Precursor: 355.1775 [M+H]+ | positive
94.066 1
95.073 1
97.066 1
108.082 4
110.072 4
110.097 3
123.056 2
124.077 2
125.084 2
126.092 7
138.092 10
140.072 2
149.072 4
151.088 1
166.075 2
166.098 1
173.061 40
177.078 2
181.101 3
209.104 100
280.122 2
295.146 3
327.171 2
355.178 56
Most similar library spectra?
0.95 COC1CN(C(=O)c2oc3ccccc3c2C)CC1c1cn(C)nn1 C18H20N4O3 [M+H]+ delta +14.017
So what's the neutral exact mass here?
354.1692
What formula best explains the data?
C19H22N4O3
Precursor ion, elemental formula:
C19H23N4O3+
Inferred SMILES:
CCc1c(C(=O)N2CC(OC)C(c3cn(C)nn3)C2)oc2ccccc12
Instrument:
Bruker timsTOF Pro 2
Energy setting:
20 eV
CCS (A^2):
185.2
